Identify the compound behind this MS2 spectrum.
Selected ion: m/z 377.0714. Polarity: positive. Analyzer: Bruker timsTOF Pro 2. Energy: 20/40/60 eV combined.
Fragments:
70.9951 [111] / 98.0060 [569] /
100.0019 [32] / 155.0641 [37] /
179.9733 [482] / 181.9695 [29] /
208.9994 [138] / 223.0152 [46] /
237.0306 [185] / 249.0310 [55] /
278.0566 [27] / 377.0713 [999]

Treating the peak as [M+H]+ leaves a neutral of 377.0714 - 1.0073 = 376.0641 Da.
formula_candidates=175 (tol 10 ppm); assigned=C14H15F3N4OS2; error=+0.5 ppm; rdbe=8
My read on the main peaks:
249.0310 C9H8F3N2OS+, loss of C5H8N2S
237.0306 C8H8F3N2OS+, loss of C6H8N2S
223.0152 C7H6F3N2OS+, loss of C7H10N2S
208.9994 C6H4F3N2OS+, loss of C8H12N2S
179.9733 C5HF3NOS+, loss of C9H15N3S
155.0641 C7H11N2S+, loss of C7H5F3N2OS
98.0060 C4H4NS+, loss of C10H12F3N3OS
Portions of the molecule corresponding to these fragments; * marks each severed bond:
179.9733 *C(=O)c1csc(C(F)(F)F)n1
98.0060 *Cc1cscn1
Structure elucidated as O=C(c1csc(C(F)(F)F)n1)N1CCCN(Cc2cscn2)CC1; its formula is C14H15F3N4OS2.
